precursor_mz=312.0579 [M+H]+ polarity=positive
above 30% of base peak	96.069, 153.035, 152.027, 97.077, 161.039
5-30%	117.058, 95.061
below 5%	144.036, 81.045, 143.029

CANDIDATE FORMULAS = C13H14ClN3O2S (+3.5 ppm), C9H14ClN3O7 (-4.5 ppm), C12H13ClF3NO3 (-9.6 ppm); 71 CHNOPSFCl formulas within 10 ppm
FORMULA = C13H14ClN3O2S
PRECURSOR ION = C13H15ClN3O2S+
GROUPS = aniline nitrogen; sulfonamide; benzene ring; pyrazole; aryl chloride
SMILES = Cc1n[nH]c(C)c1S(=O)(=O)N1CCc2cc(Cl)ccc21
INSTRUMENT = Bruker timsTOF Pro 2
COLLISION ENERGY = 40 eV
